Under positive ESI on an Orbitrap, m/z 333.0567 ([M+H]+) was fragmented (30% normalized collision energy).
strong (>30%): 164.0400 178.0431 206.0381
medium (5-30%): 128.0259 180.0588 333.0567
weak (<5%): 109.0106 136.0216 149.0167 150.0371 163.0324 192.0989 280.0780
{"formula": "C15H13ClN4OS", "smiles": "Cn1c(=NNC(=O)Nc2ccc(Cl)cc2)sc2ccccc21"}
